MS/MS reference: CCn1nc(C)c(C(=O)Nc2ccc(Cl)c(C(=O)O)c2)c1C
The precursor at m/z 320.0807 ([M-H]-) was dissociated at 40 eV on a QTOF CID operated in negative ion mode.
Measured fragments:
90.035 0.133
126.012 0.040
151.033 0.023
151.067 0.044
162.067 0.116
184.061 0.072
190.099 0.618
211.078 0.057
212.083 0.144
224.085 0.039
240.114 1.000
